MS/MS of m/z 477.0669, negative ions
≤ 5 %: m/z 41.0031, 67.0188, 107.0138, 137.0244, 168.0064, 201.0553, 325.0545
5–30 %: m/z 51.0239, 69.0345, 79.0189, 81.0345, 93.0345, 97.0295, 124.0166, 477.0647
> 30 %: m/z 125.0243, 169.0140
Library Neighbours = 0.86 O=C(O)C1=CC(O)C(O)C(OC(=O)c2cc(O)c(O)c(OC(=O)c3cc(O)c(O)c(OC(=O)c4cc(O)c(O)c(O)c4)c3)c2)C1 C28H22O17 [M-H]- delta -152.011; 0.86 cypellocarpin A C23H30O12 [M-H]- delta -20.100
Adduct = [M-H]-
Candidate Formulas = C21H18O13 (-1.2 ppm), C28H15ClF4O (-1.2 ppm), C18H18N6O6S2 (+2.6 ppm), C23H13ClF2N6O2 (-3.1 ppm), C28H15ClN2O4 (+4.5 ppm); 253 CHNOPSFCl formulas within 5 ppm
Formula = C21H18O13
Fragments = 169.0140 C7H5O5-, 125.0243 C6H5O3-, 79.0189 C5H3O-
Class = Benzene and substituted derivatives / Benzoic acids and derivatives
Np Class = Shikimates and Phenylpropanoids / Phenolic acids (C6-C1) / Gallotannins
Smiles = O=C(O)C1=CC(O)C(OC(=O)c2cc(O)c(O)c(O)c2)C(OC(=O)c2cc(O)c(O)c(O)c2)C1
Name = 3,4-Di-o-galloylshikimicacid
Reported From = Castanopsis sieboldii, Castanopsis cuspidata
Instrument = Orbitrap ID-X, MSn scans merged into one pseudo-MS2
Collision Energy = stepped or merged NCE 20/30/40/60
